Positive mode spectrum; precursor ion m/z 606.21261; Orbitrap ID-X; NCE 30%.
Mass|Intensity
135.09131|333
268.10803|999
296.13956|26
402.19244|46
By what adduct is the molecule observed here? [M+H]+. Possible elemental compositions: C32H27F4N5O3 (+0.5 ppm), C29H36F5NO3S2 (-0.6 ppm), C23H42Cl2F4NO6P (-1.6 ppm); 335 CHNOPSFCl formulas within 5 ppm. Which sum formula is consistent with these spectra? C32H27F4N5O3. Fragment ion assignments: 402.19244 C23H24N5O2+; 268.10803 C15H14N3O2+; 135.09131 C8H11N2+. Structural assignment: CCOc1ccc(-n2c(C(C)N(Cc3cccnc3)C(=O)Cc3ccc(F)c(C(F)(F)F)c3)nc3ncccc3c2=O)cc1.
